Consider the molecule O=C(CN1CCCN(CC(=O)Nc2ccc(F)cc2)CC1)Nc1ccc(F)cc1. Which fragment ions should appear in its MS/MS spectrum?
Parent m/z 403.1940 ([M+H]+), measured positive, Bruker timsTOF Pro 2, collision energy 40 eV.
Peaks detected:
over 30%:
96.081 / 112.100 / 124.056 / 125.108 / 190.067 / 195.093 / 207.093 / 221.109 / 264.151
5 to 30%:
70.065 / 72.045 / 82.065 / 84.081 / 85.076 / 98.060 / 99.092 / 150.071 / 209.109 / 236.120 / 403.196
